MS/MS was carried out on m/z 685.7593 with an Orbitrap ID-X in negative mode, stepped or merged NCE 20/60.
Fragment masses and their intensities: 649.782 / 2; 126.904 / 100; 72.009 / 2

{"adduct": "[M+Cl]-", "formula": "C15H12I3NO4", "np_class": "Amino acids and Peptides / Small peptides / Aminoacids", "name": "liothyronine", "smiles": "NC(Cc1cc(I)c(Oc2ccc(O)c(I)c2)c(I)c1)C(=O)O", "reported_from": "Homo sapiens"}
